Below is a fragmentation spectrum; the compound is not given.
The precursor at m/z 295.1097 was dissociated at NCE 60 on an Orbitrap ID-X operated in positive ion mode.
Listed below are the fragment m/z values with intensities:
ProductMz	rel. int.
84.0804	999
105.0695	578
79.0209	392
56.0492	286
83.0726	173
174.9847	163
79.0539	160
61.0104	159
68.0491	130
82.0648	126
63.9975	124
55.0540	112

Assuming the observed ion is [M+H-H2O]+, M is 295.1097 + 17.0033 = 312.1130 Da.
Candidate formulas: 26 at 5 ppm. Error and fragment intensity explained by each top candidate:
C8H21N6O3PS -1.1 ppm, 100%
C9H21ClN6O2S -1.7 ppm, 100%
C14H20N2O4S -4.5 ppm, 100%
Tied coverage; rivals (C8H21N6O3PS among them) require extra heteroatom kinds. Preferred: C14H20N2O4S, -4.5 ppm, RDBE 6.
MS2 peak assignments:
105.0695 C8H9+, loss of C6H10N2O3S
84.0804 C5H10N+, loss of C9H9NO3S; tetrahydropyridinium (piperidine type)
83.0726 C5H9N+, loss of C9H10NO3S
79.0539 C6H7+, loss of C8H12N2O3S
56.0492 C3H6N+, loss of C11H13NO3S
Product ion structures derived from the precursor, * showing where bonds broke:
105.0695 *CCc1cccc(*)c1
84.0804 *N1CCCCC1
83.0726 *N1CCCCC1
79.0539 *c1cccc(*)c1
The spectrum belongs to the C14H20N2O4S compound O=C(O)c1cccc(CCNS(=O)(=O)N2CCCCC2)c1.
